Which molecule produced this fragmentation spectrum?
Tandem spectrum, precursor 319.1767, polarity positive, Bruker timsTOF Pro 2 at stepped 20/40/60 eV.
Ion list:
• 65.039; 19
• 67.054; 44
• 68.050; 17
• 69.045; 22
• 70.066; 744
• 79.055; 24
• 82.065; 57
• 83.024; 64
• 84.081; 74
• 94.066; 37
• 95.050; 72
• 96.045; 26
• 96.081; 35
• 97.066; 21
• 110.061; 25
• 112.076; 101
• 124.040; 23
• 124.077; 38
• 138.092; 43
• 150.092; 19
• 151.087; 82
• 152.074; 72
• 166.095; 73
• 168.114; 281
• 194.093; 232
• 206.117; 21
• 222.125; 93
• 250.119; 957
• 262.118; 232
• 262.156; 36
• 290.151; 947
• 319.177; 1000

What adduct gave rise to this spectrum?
[M+H]+
What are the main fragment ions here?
290.151 C15H20N3O3+, 250.119 C12H16N3O3+, 70.066 C4H8N+
Name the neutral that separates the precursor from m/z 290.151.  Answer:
CH3N
Empirical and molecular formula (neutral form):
C16H22N4O3
Canonical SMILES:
Cc1noc(C2CCN(C(=O)C3CC(=O)N(C4CC4)C3)CC2)n1
